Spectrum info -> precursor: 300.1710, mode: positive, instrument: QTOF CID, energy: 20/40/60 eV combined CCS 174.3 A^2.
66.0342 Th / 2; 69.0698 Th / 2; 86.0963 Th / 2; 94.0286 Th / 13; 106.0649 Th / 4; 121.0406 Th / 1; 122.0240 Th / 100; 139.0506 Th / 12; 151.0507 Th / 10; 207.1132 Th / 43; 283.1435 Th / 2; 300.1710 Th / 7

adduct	[M+H]+
candidate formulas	C17H21N3O2 (+1.2 ppm), C16H26ClNO2 (-5.0 ppm), C11H23F2N3O4 (-6.5 ppm); 22 CHNOPSFCl formulas within 10 ppm
formula	C17H21N3O2
fragments	207.1132 C11H15N2O2+; 151.0507 C7H7N2O2+; 139.0506 C6H7N2O2+; 122.0240 C6H4NO2+; 94.0286 C5H4NO+
groups	amide, aniline nitrogen, benzene ring, pyridine
smiles	CC(C)C(CNC(=O)c1ccc(O)nc1)Nc1ccccc1
